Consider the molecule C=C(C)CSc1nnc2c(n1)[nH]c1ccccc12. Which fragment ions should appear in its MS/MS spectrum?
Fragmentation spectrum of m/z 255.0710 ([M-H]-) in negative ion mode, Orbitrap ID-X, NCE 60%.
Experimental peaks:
#mz  Abund
172.0100  1.000
142.0409  0.174
57.9753  0.145
41.0141  0.126
66.0094  0.096
167.0363  0.068
115.0299  0.025
87.0270  0.024
